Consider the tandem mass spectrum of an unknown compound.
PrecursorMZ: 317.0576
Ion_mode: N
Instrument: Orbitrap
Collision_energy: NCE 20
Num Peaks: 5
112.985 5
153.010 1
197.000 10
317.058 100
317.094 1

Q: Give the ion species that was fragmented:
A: [M-H]-
Q: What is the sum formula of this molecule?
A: C17H15ClO4
Q: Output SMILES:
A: O=C(C=Cc1ccc(Cl)c(O)c1)OCCc1cccc(O)c1
